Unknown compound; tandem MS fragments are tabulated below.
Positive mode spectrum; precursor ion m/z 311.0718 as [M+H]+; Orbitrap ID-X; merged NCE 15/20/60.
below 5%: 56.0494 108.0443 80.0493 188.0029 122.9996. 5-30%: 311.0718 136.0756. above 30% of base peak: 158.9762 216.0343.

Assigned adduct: [M+H]+. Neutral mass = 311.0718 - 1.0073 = 310.0645 Da.
Q: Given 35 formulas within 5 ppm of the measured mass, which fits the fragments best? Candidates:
C10H13ClF2N4O3 +0.3 ppm, 100%
C9H13F2N4O4P +0.9 ppm, 100%
C15H16Cl2N2O +1.8 ppm, 100%
C12H17Cl2FN2O2 -1.9 ppm, 100%
Rather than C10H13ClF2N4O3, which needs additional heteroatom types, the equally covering C15H16Cl2N2O is selected (+1.8 ppm, RDBE 8).
Breaking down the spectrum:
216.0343 C10H12Cl2N+, loss of C5H5NO
158.9762 C7H5Cl2+, loss of C8H12N2O
136.0756 C8H10NO+, loss of C7H7Cl2N
56.0494 C3H6N+, loss of C12H11Cl2NO
For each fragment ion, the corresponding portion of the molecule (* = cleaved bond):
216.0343 *CCCNCc1cccc(Cl)c1Cl
158.9762 *Cc1cccc(Cl)c1Cl
136.0756 *CCCOc1ccccn1
Answer: C15H16Cl2N2O, Clc1cccc(CNCCCOc2ccccn2)c1Cl
